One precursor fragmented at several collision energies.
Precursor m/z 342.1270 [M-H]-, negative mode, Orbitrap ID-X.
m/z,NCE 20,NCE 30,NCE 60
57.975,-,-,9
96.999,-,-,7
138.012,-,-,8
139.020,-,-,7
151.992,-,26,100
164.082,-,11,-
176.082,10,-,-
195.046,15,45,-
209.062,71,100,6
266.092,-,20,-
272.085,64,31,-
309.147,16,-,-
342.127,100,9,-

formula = C18H21N3O2S
smiles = Cc1ccc(C(=O)CSc2ccc(NC(=O)C(C)C)nn2)c(C)c1
